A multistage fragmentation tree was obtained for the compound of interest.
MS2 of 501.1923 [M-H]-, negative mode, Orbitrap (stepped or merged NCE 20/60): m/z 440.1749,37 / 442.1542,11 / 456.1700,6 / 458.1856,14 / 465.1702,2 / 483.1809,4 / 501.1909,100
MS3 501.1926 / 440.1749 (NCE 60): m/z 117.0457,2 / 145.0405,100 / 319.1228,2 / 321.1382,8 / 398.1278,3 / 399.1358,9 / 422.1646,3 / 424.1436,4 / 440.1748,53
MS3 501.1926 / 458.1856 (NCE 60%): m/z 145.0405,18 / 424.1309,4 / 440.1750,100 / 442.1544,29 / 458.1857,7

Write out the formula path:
C31H25N4O3-, minus CH3NO2 gives C30H22N3O-
C31H25N4O3-, minus CHNO gives C30H24N3O2-
What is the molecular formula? C31H26N4O3
Proposed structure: Cc1c(-c2ccc(C(N)=O)c3[nH]c4cc(C(C)(C)O)ccc4c23)cccc1-n1cnc2ccccc2c1=O
